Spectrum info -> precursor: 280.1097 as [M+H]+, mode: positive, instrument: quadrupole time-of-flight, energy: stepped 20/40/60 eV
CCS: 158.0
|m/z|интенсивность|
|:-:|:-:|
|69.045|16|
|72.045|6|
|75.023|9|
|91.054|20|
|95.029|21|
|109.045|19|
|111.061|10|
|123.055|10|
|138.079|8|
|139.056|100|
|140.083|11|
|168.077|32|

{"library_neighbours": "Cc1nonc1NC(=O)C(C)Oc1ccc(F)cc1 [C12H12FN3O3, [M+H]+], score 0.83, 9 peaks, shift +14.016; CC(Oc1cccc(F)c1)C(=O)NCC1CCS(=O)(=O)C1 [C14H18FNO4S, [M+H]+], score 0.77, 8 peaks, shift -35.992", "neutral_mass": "279.1019", "formula": "C13H14FN3O3", "fragments": "139.056 C8H8FO+, 111.061 C7H8F+, 109.045 C7H6F+, 95.029 C6H4F+, 91.054 C7H7+, 75.023 C6H3+, 72.045 C3H6NO+, 69.045 C3H5N2+", "diagnostic_ions": "109.045 = fluorobenzyl", "groups": "amide, benzene ring, aryl fluoride", "smiles": "CCc1nonc1NC(=O)C(C)Oc1ccccc1F"}
